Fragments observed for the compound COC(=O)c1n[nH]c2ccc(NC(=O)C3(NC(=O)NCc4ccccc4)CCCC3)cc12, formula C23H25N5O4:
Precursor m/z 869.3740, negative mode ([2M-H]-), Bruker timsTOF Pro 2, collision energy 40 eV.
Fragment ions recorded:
STRONG: [434.1838 [C23H24N5O4-]]
MEDIUM: [190.0626 [C9H8N3O2-], 243.1150 [C14H15N2O2-]]
WEAK: [301.1311 [C15H17N4O3-]]
Ion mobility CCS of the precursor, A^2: 283.5
